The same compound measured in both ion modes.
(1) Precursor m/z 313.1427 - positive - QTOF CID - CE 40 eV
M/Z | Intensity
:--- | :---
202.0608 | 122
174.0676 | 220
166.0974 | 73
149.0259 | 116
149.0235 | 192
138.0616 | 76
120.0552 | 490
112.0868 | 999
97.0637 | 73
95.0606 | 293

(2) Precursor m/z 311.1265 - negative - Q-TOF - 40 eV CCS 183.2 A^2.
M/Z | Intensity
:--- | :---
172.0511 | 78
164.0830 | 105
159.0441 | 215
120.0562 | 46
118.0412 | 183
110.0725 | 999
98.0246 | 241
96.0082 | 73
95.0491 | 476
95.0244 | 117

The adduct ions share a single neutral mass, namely 312.1354 from 313.1427 as [M+H]+; 312.1338 from 311.1265 as [M-H]-.
Question: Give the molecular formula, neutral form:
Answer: C15H16N6O2
Question: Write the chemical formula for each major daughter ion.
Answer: from the [M+H]+ precursor, 174.0676 C9H8N3O+; 95.0606 C5H7N2+
Question: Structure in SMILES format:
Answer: Cc1cc(NC(=O)CCc2nc(-c3ccncc3)no2)n(C)n1
